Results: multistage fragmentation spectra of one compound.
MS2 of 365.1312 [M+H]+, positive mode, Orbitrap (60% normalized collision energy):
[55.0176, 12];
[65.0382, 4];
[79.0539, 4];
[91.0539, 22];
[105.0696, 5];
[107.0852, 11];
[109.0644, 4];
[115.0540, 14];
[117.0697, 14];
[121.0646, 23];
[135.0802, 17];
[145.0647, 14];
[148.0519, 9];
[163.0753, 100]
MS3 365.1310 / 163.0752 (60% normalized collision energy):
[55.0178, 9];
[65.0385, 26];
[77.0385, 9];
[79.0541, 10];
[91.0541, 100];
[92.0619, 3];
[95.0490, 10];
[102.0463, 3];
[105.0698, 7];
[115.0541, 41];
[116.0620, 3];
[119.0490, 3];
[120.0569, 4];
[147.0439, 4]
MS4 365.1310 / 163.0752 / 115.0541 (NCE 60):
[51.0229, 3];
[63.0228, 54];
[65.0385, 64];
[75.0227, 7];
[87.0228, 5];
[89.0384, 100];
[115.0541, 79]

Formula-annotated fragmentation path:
C18H19F2N2O4+, minus C8H8F2N2O2 gives C10H11O2+, minus CH4O2 gives C9H7+
Molecular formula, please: C18H18F2N2O4. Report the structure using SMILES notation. CCc1c(C(=O)NNC(=O)C(O)c2cc(F)cc(F)c2)ccc(O)c1C.
